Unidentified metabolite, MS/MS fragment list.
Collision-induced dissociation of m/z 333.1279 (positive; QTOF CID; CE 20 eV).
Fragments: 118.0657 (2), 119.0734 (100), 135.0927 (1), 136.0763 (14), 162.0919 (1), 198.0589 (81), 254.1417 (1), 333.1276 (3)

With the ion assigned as [M+H]+, the free molecule has mass 333.1279 - 1.0073 = 332.1206.
A 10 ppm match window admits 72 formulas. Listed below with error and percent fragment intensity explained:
C14H21FN2O4S +0.1 ppm, 100%
C17H20N2O3S +3.5 ppm, 100%
C15H17FN6S -4.0 ppm, 100%
C13H20N2O8 -4.0 ppm, 100%
Although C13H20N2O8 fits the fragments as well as C17H20N2O3S does, the formula is C17H20N2O3S (+3.5 ppm, RDBE 9).
Fragments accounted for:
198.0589 C9H12NO2S+, loss of C8H9NO
136.0763 C8H10NO+, loss of C9H11NO2S
119.0734 C8H9N+, loss of C9H12NO3S
Record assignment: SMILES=C(C)(NC(=O)c1cccc(C)c1)c1ccccc1NS(C)(=O)=O; formula=C17H20N2O3S
